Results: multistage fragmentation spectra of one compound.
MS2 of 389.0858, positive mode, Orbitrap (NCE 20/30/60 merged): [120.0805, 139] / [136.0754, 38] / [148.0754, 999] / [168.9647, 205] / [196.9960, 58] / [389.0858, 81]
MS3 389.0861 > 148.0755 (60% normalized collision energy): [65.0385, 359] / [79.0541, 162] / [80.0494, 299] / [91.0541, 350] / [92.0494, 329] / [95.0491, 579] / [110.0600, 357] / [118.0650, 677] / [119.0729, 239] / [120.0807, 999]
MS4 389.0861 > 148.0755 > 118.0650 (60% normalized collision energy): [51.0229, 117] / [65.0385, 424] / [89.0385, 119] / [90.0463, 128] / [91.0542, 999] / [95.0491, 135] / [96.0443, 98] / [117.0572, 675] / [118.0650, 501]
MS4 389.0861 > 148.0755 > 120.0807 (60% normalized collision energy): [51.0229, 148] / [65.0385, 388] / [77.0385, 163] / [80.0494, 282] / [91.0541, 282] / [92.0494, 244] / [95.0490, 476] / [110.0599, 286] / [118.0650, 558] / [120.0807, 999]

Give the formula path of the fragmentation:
C19H22BrN2O2+ -(C10H12BrNO)-> C9H10NO+ -(CH2O)-> C8H8N+
C19H22BrN2O2+ -(C10H12BrNO)-> C9H10NO+ -(CO)-> C8H10N+
{"adduct": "[M+H]+", "formula": "C19H21BrN2O2", "smiles": "CC(C)(C(=O)NCc1cc2c([nH]c1=O)CCC2)c1ccccc1Br"}
